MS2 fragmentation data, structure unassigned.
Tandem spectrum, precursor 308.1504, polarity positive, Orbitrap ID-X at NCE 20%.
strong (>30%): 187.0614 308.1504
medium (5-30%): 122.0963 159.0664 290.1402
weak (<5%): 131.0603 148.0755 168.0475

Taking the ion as [M+H]+, the neutral mass is 308.1504 - 1.0073 = 307.1431 Da.
Mass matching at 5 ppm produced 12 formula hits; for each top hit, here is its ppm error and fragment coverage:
C13H22FNO6 0.0 ppm, 81%
C17H17N5O -0.6 ppm, 98%
C9H19ClFN9 -1.5 ppm, 66%
C14H26FNOS2 -2.8 ppm, 23%
C14H18FN5O2 -4.3 ppm, 83%
Of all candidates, C17H17N5O explains the product ions best (-0.6 ppm, RDBE 12).
Subformula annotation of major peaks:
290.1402 C17H16N5+, loss of water (H2O)
187.0614 C9H7N4O+, loss of C8H11N
159.0664 C8H7N4+, loss of C9H11NO
122.0963 C8H12N+, loss of C9H6N4O
Annotated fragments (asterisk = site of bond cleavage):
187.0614 *C(=O)Cc1nc(-c2ccccn2)n[nH]1
159.0664 *Cc1nc(-c2ccccn2)n[nH]1
122.0963 *Nc1cc(C)cc(C)c1
The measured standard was N~1~-(3,5-DIMETHYLPHENYL)-2-[3-(2-PYRIDYL)-1H-1,2,4-TRIAZOL-5-YL]ACETAMIDE (C17H17N5O), SMILES c1(C)cc(C)cc(NC(=O)Cc2nc(-c3ccccn3)n[nH]2)c1.
